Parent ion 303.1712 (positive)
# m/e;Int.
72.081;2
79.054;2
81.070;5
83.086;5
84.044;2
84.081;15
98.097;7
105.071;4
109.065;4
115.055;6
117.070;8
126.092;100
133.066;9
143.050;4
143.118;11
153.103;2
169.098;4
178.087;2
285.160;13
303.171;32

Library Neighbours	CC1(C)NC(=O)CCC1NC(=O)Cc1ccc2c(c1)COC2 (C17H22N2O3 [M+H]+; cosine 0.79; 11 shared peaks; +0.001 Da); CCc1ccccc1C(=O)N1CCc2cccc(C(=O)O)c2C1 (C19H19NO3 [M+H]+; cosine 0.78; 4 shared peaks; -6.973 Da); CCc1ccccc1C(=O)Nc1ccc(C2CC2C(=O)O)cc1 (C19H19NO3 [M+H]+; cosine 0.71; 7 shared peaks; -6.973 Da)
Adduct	[M+H]+
Formula	C17H22N2O3
Precursor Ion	C17H23N2O3+
Diagnostic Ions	84.081 = tetrahydropyridinium (piperidine type)
Groups	amide, lactam, alcohol, benzene ring
Smiles	CC1(C)NC(=O)CCC1NC(=O)C1(O)Cc2ccccc2C1
Instrument	Bruker timsTOF Pro 2
Collision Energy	20/40/60 eV combined
Ccs	175.2
